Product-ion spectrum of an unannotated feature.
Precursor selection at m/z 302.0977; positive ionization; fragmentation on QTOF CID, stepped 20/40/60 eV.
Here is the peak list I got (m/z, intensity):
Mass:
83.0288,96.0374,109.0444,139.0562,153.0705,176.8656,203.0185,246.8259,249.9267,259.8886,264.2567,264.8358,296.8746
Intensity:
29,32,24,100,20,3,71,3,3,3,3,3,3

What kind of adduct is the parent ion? [M+NH4]+. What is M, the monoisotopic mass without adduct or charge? 284.0631. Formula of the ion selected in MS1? C12H17FN3O3S+. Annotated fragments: 203.0185 C8H8FO3S+; 139.0562 C8H8FO+; 109.0444 C7H6F+; 96.0374 C6H5F+. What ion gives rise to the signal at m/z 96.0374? C6H5F+. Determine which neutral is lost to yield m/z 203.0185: C4H9N3. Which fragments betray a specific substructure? 109.0444 = fluorobenzyl. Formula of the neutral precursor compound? C12H13FN2O3S. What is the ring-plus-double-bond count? 7. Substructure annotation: methoxy, nitrile, sulfonamide, benzene ring, aryl fluoride. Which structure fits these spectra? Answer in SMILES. COc1ccc(S(=O)(=O)NC2(C#N)CC2)c(C)c1F. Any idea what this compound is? N-(1-cyanocyclopropyl)-3-fluoro-4-methoxy-2-methylbenzene-1-sulfonamide.
